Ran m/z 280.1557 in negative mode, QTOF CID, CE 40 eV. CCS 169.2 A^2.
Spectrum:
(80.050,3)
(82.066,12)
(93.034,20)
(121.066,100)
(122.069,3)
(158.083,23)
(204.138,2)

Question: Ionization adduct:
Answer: [M-H]-
Question: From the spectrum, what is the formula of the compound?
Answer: C15H23NO4
Question: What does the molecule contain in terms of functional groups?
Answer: carboxylic acid, amide, methoxy, pyrrolidine
Question: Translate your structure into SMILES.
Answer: COCC1(C(=O)O)CCCN1C(=O)C=C1CCCCC1
